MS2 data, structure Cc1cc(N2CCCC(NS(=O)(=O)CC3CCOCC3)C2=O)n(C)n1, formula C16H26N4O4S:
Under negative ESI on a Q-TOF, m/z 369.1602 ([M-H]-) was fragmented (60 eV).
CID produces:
<mz_array>63.9630 79.9821 95.0491 110.0717 178.0534 163.0443 78.9734 178.0617 177.1158 61.9705 64.9728</mz_array>
<intensity_array>100 59 27 25 24 21 19 6 6 5 5</intensity_array>
<label>"O2S-" "H2NO2S-" "" "C5H8N3-" "C6H12NO3S-" "C6H11O3S-" "HNO2S-" "" "C9H13N4-" "NOS-" ""</label>
